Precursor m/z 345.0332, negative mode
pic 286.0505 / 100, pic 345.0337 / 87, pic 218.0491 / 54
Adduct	[M-H]-
Candidate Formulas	C14H11ClN6OS (+0.3 ppm), C9H16FN2O7PS (+1.4 ppm), C12H15N2O6PS (+4.7 ppm), C10H10F4N2O7 (-5.6 ppm); 137 CHNOPSFCl formulas within 10 ppm
Formula	C14H11ClN6OS
Precursor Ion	C14H10ClN6OS-
Fragments	218.0491 C11H9ClN3-
Groups	amide; benzene ring; aryl chloride
Smiles	O=C(Nc1nncs1)c1nc(C2CC2)n(-c2ccccc2Cl)n1
Instrument	Bruker timsTOF Pro 2
Collision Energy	20/40/60 eV combined
Ccs	189.9
